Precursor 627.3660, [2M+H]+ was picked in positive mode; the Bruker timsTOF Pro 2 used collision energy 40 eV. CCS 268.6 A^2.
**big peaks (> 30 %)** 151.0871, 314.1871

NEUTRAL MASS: 313.1790
FORMULA: C18H23N3O2
FRAGMENTS: 314.1871 C18H24N3O2+, 151.0871 C8H11N2O+
SMILES: Cc1ccc2c(c1)OC(C)CN2C(=O)c1cc(C(C)(C)C)n[nH]1
